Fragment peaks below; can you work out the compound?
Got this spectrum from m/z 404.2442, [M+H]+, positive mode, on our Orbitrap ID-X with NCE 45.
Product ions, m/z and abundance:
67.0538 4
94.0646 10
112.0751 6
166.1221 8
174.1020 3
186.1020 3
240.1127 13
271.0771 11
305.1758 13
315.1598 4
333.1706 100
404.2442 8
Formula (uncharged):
C24H29N5O
Putative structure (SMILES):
Cc1ccc(-c2cc3c(N4CCCC(C(=O)NCC5CC5)C4)nccn3n2)c(C)c1
State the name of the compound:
N-(cyclopropylmethyl)-1-[2-(2,4-dimethylphenyl)pyrazolo[1,5-a]pyrazin-4-yl]piperidine-3-carboxamide
